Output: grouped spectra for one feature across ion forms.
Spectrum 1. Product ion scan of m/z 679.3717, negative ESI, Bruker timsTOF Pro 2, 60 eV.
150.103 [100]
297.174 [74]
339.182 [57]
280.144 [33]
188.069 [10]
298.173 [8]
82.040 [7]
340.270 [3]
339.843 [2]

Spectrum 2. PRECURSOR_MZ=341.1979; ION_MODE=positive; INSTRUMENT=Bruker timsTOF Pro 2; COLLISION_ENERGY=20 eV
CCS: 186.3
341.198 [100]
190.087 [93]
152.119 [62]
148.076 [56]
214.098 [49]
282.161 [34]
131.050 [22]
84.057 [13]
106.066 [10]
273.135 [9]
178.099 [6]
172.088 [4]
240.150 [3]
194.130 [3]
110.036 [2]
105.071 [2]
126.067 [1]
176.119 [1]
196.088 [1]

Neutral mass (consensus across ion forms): 340.1895 from 679.3717 as [2M-H]-, 340.1906 from 341.1979 as [M+H]+
{"formula": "C19H24N4O2", "fragments": "from the [M+H]+ precursor, 282.161 C17H20N3O+; 214.098 C12H12N3O+; 190.087 C11H12NO2+; 152.119 C8H14N3+; 148.076 C9H10NO+", "smiles": "CC(=O)NC(CC(=O)Nc1ccnn1C1CCCC1)c1ccccc1"}
